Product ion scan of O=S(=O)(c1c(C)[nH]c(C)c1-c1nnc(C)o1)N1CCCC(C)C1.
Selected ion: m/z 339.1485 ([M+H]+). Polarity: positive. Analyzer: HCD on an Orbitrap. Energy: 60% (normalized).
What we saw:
(67.0176,0.193) (98.0962,0.656)[C6H12N+] (100.1119,0.294)[C6H14N+] (123.0551,0.198) (131.0599,0.187) (135.0551,1.000) (169.0191,0.299)[C7H7NO2S+] (192.0767,0.461)
